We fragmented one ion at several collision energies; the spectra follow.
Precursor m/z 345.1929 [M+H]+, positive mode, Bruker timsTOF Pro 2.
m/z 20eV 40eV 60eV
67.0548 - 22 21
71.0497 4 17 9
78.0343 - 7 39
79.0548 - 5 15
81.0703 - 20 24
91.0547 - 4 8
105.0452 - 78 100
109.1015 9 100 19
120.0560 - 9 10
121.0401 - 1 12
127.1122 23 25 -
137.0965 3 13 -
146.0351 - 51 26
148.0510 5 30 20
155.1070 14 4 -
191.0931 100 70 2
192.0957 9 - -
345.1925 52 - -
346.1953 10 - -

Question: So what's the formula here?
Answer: C18H24N4O3
Question: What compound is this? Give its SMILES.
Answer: CC(C)C1OCCCC1C(=O)N(C)Cc1nc(-c2cccnc2)no1
Question: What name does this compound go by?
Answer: rac-(2R,3R)-N-methyl-2-(propan-2-yl)-N-{[3-(pyridin-3-yl)-1,2,4-oxadiazol-5-yl]methyl}oxane-3-carboxamide
